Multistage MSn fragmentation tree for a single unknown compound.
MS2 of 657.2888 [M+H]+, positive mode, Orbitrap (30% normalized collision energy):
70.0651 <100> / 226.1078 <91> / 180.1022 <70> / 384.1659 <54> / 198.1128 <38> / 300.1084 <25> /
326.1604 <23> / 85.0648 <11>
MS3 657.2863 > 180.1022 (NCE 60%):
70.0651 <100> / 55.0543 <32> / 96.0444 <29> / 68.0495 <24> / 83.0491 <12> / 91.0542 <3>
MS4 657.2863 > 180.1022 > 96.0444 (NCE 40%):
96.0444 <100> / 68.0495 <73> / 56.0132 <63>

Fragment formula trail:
C30H45N2O14+ -(C20H31NO12)-> C10H14NO2+ -(C5H8O)-> C5H6NO+
Based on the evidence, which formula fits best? C30H44N2O14. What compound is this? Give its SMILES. O=C(OCOC(=O)C1CCCN1C(=O)CCCCC(=O)N1CCCC1C(=O)OCOC(=O)OC1CCOCC1)OC1CCOCC1. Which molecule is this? amyloid P-IN-1.
